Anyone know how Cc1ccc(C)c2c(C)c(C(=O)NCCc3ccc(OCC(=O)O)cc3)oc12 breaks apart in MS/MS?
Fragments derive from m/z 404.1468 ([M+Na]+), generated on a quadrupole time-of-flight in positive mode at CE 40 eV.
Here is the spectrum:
strong (>30%): 187.0751 [C12H11O2+]
medium (5-30%): 372.0802 249.1234 206.1168 176.0705 [C10H10NO2+] 161.0962 [C11H13O+] 86.0602
weak (<5%): 133.0660 [C9H9O+] 105.0698 [C8H9+]
Collision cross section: 193.3
